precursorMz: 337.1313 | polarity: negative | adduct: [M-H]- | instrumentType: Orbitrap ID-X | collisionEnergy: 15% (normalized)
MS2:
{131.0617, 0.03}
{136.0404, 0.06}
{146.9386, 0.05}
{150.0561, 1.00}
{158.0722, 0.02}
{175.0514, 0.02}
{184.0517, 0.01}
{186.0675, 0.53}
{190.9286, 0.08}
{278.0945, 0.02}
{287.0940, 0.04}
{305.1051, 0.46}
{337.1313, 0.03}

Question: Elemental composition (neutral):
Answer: C18H18N4O3
Question: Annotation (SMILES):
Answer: COC(=O)c1ccccc1NC(=O)CNCn1cnc2ccccc21
